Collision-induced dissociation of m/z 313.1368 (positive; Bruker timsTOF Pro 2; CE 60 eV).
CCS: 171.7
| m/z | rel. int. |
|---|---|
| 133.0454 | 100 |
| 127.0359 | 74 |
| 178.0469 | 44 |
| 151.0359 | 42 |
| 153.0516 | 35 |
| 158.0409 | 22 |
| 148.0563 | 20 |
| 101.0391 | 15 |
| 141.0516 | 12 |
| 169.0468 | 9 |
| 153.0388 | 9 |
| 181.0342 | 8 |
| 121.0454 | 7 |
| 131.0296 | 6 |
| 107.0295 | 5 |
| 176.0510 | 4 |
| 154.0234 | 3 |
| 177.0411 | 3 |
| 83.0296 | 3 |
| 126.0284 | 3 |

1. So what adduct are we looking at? [M+H]+
2. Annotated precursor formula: C15H19F2N2O3+
3. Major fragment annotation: 178.0469 C10H6F2N+, 153.0516 C9H7F2+, 151.0359 C9H5F2+, 127.0359 C7H5F2+, 101.0391 C8H5+
4. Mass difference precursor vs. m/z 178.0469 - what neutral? C5H13NO3
5. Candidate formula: C15H18F2N2O3
6. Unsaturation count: 7
7. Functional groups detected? ester, methoxy, urea, benzene ring, aryl fluoride
8. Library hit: methyl 4-[(5,8-difluoro-1,2,3,4-tetrahydroisoquinoline-2-carbonyl)amino]butanoate
9. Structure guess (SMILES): COC(=O)CCCNC(=O)N1CCc2c(F)ccc(F)c2C1
